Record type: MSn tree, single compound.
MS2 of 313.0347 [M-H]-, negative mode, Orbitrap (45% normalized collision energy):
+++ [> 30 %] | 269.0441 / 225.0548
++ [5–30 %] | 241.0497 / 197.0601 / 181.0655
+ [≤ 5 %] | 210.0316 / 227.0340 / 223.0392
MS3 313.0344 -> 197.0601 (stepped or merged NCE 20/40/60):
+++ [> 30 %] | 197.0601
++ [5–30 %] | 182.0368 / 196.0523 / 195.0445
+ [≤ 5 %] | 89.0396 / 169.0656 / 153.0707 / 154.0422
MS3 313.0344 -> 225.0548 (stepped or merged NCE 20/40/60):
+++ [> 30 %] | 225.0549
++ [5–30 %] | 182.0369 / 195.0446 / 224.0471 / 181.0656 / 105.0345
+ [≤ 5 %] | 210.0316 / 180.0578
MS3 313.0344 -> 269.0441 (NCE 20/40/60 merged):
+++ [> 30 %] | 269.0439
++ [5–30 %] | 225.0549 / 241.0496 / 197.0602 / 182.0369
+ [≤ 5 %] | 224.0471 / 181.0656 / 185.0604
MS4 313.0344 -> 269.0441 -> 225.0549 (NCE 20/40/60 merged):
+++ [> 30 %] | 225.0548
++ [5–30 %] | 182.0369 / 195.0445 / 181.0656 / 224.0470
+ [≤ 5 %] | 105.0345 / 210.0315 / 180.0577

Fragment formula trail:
C16H9O7- -(C3O5)-> C13H9O2-
C16H9O7- -(C2O4)-> C14H9O3-
C16H9O7- -(CO2)-> C15H9O5- -(CO2)-> C14H9O3-
Question: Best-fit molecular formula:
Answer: C16H10O7
Question: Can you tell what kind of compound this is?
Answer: Anthracenes / Anthracenecarboxylic acids and derivatives
Question: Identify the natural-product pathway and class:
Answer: Polyketides / Polycyclic aromatic polyketides / Anthraquinones and anthrones
Question: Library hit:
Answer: Endocrocin
Question: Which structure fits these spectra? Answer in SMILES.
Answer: Cc1cc2c(c(O)c1C(=O)O)C(=O)c1c(O)cc(O)cc1C2=O
Question: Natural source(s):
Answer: Cortinarius sanguineus, Cortinarius cinnabarinus, Aspergillus fumigatus, among others
